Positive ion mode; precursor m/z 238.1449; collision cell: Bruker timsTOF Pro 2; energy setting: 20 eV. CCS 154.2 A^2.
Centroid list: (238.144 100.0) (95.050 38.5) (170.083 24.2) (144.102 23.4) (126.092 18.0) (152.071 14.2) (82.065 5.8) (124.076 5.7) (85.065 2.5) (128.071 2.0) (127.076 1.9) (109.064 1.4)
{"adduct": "[M+H-H2O]+", "formula": "C13H21NO4", "smiles": "O=C(O)CC1CCN(C(=O)C2(O)CCCC2)CC1"}
